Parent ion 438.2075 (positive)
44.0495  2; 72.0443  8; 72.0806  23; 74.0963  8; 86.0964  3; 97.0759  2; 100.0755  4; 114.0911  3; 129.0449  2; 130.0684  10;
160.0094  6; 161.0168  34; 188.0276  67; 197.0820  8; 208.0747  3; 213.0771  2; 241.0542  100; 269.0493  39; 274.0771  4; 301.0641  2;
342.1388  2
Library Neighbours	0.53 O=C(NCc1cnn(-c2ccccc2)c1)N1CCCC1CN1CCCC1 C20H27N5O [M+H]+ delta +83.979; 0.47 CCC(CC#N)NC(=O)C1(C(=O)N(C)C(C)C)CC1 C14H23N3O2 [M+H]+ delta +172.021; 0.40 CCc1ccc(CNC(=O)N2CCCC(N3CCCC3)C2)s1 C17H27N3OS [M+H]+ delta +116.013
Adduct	[M+H]+
Candidate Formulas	C22H27N7OS (+1.0 ppm), C13H31Cl2F2N9O (+1.3 ppm), C13H27F4N7O5 (-1.7 ppm), C23H28N5O2P (+4.9 ppm); 69 CHNOPSFCl formulas within 5 ppm
Formula	C22H27N7OS
Smiles	CCN(CC)C(=O)CSc1nc2ccccc2c2nc(CCn3nc(C)cc3C)nn12
Instrument	Orbitrap ID-X
Collision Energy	60% (normalized)
